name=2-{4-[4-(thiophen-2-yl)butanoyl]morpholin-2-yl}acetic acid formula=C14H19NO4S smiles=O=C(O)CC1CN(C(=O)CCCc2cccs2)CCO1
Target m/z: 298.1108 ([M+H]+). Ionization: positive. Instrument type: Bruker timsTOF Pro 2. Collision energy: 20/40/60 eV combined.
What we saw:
30-100%: [97.0115 [C5H5S+] 146.0823 [C6H12NO3+] 153.0382 [C8H9OS+]]
5-30%: [86.0605 [C4H8NO+] 125.0426 [C7H9S+] 128.0717 [C6H10NO2+] 135.0271 [C8H7S+] 298.1119 [C14H20NO4S+]]
